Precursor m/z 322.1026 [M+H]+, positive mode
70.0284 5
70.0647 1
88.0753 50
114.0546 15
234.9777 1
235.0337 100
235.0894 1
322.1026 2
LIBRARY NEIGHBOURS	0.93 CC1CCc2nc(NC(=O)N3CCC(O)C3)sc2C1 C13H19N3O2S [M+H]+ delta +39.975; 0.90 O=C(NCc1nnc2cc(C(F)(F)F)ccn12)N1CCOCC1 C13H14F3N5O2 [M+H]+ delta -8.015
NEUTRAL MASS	321.0947
FORMULA	C15H16FN3O2S
FRAGMENTS	235.0337 C11H8FN2OS+; 114.0546 C5H8NO2+; 88.0753 C4H10NO+; 70.0284 C3H4NO+
GROUPS	urea; benzene ring; morpholine; thiazole; aryl fluoride
SMILES	O=C(Nc1ncc(Cc2cccc(F)c2)s1)N1CCOCC1
INSTRUMENT	Orbitrap ID-X
COLLISION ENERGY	30% (normalized)
